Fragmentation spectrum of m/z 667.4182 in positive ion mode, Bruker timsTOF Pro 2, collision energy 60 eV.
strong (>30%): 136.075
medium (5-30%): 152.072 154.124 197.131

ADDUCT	[2M+H]+
NEUTRAL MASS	333.2052
FORMULA	C18H27N3O3
FRAGMENTS	154.124 C9H16NO+, 152.072 C8H10NO2+, 136.075 C8H10NO+
SMILES	CCc1c(C(=O)N2CCC(C3CCC(C(N)=O)O3)CC2)ccn1C
